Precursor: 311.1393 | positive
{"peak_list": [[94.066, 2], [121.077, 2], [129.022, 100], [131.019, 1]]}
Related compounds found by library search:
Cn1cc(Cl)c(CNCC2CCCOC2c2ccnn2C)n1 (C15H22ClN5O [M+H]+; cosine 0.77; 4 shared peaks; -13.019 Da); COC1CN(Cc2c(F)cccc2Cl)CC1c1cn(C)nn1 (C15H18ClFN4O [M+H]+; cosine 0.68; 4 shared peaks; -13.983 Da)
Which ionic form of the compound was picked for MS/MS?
[M+H]+
Neutral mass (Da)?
310.1309
Which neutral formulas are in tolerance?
C9H20FN6O3P (+0.5 ppm), C16H20F2N2S (+1.6 ppm), C13H19ClN6O (+3.7 ppm), C18H21ClF2 (+6.6 ppm); 40 CHNOPSFCl formulas within 10 ppm
Deduce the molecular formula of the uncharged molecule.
C13H19ClN6O
Fragment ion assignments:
129.022 C5H6ClN2+
Which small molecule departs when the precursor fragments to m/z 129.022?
C8H14N4O
Annotated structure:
COC1CN(Cc2c(Cl)cnn2C)CC1c1cn(C)nn1
What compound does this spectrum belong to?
4-[(3S,4S)-1-[(4-chloro-1-methyl-1H-pyrazol-5-yl)methyl]-4-methoxypyrrolidin-3-yl]-1-methyl-1H-1,2,3-triazole
Which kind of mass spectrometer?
Bruker timsTOF Pro 2
Which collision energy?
40 eV
CCS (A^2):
168.4
